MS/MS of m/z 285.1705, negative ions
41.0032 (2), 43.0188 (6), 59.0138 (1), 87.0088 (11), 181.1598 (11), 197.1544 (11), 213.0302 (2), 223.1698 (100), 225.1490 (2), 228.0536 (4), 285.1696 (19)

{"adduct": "[M-H]-", "formula": "C15H26O5", "fragments": "223.1698 C14H23O2-, 197.1544 C12H21O2-, 181.1598 C12H21O-, 87.0088 C3H3O3-, 43.0188 C2H3O-", "class": "Lipids and lipid-like molecules > Fatty Acyls > Fatty acids and conjugates", "smiles": "C=CCCCCCCCCC(C(=O)O)C(O)CC(=O)O", "instrument": "Orbitrap ID-X", "collision_energy": "20% (normalized)"}
